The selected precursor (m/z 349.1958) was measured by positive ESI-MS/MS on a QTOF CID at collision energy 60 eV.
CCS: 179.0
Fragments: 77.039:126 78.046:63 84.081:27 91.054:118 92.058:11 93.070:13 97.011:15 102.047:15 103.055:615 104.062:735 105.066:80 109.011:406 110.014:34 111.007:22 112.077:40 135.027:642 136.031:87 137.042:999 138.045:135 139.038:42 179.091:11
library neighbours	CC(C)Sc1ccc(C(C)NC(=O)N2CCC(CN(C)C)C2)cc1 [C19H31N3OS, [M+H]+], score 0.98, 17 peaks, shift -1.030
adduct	[M+H]+
neutral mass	348.1871
candidate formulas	C17H33O3PS (-0.8 ppm), C16H27ClF2N4 (-2.0 ppm), C19H28N2O2S (+3.9 ppm), C16H29F5S (-7.1 ppm), C21H29ClO2 (+8.4 ppm); 38 CHNOPSFCl formulas within 10 ppm
formula	C19H28N2O2S
diagnostic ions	91.054 = benzyl/tropylium, 84.081 = tetrahydropyridinium (piperidine type), 77.039 = phenyl
smiles	N(C(=O)C1CCN(C(C)=O)CC1)C(C)c1ccc(SC(C)C)cc1
